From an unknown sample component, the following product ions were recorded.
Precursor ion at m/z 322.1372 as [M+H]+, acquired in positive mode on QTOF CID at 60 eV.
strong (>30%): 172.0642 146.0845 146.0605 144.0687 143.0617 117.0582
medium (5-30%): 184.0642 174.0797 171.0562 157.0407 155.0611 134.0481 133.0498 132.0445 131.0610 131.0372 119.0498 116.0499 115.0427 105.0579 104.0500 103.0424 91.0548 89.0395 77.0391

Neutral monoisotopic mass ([M+H]+): 322.1372 - 1.0073 = 321.1299 Da
Mass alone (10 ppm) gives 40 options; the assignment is C16H17F2N3O2, error +3.2 ppm, RDBE 9.
Assign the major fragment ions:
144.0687 C9H8N2+, loss of C7H10F2NO2
117.0582 C5H8FNO+, loss of C11H10FN2O
115.0427 C5H6FNO+, loss of C11H12FN2O
103.0424 C4H6FNO+, loss of C12H12FN2O
91.0548 C7H7+, loss of C9H11F2N3O2
77.0391 C6H5+, loss of C10H13F2N3O2; phenyl
Substructure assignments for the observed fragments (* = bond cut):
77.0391 *c1ccc(*)cc1
Candidate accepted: COc1ccc(-n2nc(C(=O)NC3(C(F)F)CC3)cc2C)cc1, C16H17F2N3O2.
